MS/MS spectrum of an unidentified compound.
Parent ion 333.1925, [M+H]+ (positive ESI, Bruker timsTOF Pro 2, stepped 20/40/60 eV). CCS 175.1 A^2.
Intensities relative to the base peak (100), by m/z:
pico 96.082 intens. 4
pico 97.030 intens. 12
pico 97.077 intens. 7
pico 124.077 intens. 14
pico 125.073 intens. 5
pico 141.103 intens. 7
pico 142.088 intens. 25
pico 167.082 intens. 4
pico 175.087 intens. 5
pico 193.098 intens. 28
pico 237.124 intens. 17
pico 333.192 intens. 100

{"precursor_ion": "C17H25N4O3+", "fragments": "237.124 C12H17N2O3+; 193.098 C10H13N2O2+; 175.087 C10H11N2O+; 142.088 C7H12NO2+; 141.103 C7H13N2O+; 124.077 C7H10NO+; 97.077 C5H9N2+; 97.030 C5H5O2+", "formula": "C17H24N4O3", "groups": "amide; lactam; imidazole", "smiles": "CCn1ccnc1C1OCCC1C(=O)N1CC(N2CCCC2=O)C1"}
